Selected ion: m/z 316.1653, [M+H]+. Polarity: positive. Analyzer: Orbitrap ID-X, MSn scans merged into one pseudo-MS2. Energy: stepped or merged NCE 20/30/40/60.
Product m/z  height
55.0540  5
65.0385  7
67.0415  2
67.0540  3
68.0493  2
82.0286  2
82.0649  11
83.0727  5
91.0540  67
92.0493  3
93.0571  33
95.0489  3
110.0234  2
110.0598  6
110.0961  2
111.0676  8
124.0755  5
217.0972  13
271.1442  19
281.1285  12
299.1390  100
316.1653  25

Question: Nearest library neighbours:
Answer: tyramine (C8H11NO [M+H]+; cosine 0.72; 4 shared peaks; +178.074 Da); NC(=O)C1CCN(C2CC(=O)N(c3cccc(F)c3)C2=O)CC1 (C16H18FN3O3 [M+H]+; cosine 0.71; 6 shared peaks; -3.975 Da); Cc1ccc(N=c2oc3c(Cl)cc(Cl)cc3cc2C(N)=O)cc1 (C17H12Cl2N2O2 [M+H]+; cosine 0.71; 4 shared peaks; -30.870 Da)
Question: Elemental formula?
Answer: C17H21N3O3
Question: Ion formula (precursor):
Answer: C17H22N3O3+
Question: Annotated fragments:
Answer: 299.1390 C17H19N2O3+; 93.0571 C6H7N+; 91.0540 C7H7+
Question: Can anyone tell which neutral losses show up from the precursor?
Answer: H3N (ammonia) to 299.1390
Question: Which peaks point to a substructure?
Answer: 91.0540 = benzyl/tropylium
Question: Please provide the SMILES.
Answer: C1(=O)CC(N2CCC(C(N)=O)CC2)C(=O)N1Cc1ccccc1
